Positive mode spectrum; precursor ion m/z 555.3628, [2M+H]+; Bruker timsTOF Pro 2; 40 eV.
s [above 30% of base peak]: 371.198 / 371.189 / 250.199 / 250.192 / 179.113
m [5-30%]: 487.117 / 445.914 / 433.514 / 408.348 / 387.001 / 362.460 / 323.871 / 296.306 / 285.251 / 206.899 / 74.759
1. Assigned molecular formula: C15H23N3O2
2. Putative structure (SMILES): CCCc1[nH]ccc1C(=O)N1CCNC(=O)C1C(C)C
